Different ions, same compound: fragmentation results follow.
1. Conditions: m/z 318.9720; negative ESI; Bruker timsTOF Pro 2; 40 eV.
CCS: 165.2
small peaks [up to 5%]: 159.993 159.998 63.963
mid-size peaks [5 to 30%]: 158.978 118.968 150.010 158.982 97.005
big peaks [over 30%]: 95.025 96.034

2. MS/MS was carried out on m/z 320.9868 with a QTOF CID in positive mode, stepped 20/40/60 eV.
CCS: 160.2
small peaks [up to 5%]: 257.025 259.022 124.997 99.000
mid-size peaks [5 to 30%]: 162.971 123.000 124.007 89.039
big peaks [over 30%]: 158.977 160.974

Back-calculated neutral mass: 319.9793 from 318.9720 as [M-H]-; 319.9795 from 320.9868 as [M+H]+.
1. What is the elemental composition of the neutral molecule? C11H10Cl2N2O3S
2. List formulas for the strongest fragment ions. from the [M-H]- precursor, 158.978 C7H5Cl2-; 96.034 C4H4N2O-; 95.025 C4H3N2O-
3. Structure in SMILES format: Cc1noc(CS(=O)(=O)Cc2ccc(Cl)cc2Cl)n1
